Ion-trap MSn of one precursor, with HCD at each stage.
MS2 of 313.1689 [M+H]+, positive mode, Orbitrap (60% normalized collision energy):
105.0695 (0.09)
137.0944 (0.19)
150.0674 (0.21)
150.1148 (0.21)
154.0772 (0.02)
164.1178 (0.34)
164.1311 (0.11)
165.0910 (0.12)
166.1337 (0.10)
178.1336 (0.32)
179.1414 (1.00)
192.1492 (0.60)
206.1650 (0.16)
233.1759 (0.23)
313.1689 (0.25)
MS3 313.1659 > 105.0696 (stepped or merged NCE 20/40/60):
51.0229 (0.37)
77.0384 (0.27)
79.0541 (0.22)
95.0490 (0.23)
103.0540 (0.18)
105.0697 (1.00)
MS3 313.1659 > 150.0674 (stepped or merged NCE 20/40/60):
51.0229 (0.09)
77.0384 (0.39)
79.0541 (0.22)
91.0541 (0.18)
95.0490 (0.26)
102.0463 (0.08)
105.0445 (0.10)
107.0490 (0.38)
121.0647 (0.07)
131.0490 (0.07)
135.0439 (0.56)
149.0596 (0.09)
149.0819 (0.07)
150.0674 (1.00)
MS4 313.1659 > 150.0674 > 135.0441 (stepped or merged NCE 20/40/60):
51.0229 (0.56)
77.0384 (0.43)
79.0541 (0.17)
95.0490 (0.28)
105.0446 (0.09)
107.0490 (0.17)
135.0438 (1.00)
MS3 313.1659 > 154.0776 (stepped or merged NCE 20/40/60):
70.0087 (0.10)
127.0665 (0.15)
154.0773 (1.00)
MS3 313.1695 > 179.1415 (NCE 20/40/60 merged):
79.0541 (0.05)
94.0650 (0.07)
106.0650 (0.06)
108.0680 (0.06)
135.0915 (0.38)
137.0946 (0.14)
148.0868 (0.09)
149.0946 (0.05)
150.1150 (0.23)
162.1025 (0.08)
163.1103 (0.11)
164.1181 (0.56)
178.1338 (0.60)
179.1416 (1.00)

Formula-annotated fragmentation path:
C14H25N4O2S+ -(C4H8NO2S)-> C10H17N3+
Predicted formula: C14H24N4O2S. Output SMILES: Cc1nc(N2CCN(S(C)(=O)=O)CC2)cc(C(C)(C)C)n1. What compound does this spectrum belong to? 4-tert-butyl-6-(4-methanesulfonylpiperazin-1-yl)-2-methylpyrimidine.
